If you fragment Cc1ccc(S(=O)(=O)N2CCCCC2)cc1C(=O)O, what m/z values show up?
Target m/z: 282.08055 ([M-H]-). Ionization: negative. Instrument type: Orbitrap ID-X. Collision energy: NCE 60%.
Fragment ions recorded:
**>30%** 63.96194 [O2S-] 64.96976 [HO2S-] 148.04315 [C5H10NO2S-]
